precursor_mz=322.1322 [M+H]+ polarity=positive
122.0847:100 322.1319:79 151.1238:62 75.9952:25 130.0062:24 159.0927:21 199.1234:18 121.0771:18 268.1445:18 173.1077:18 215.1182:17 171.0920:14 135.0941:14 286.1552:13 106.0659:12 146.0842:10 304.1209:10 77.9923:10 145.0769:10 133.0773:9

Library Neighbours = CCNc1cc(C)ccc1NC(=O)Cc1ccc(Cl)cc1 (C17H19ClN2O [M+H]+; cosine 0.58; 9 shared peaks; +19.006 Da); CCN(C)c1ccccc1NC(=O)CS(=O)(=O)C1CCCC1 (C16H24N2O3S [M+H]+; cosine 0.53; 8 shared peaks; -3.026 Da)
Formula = C16H20ClN3O2
Name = 3-(5-chloro-3-methyl-1,2-oxazol-4-yl)-N-[2-(ethylamino)-4-methylphenyl]propanamide
Smiles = CCNc1cc(C)ccc1NC(=O)CCc1c(C)noc1Cl
Instrument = Bruker timsTOF Pro 2
Collision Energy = stepped 20/40/60 eV
Ccs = 171.1
